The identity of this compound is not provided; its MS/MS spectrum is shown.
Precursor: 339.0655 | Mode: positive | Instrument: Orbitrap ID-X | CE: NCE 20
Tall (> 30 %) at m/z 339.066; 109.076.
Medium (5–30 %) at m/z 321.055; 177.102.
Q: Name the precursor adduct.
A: [M+H]+
Q: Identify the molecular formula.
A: C16H16Cl2N2O2
Q: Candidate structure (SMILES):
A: Cc1ccc(NC(=O)CCCOc2ccc(Cl)cc2Cl)nc1
